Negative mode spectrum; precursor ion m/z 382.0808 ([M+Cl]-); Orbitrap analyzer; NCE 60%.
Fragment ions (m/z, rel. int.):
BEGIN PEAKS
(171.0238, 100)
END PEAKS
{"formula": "C14H19F2N3O3S", "smiles": "CS(=O)(=O)c1ccnc(NC(=O)NCCC2CCC(F)(F)C2)c1"}
